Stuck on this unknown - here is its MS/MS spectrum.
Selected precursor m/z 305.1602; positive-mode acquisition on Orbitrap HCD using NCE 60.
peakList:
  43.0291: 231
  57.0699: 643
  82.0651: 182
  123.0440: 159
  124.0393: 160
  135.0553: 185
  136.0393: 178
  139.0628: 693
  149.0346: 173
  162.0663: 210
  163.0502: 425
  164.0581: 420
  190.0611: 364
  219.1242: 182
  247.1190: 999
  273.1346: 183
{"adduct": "[M+H]+", "formula": "C15H20N4O3", "groups": "methoxy; aniline nitrogen; benzene ring", "smiles": "COc1ccc(OC)c(Nc2nc(=O)c(C(C)(C)C)n[nH]2)c1"}
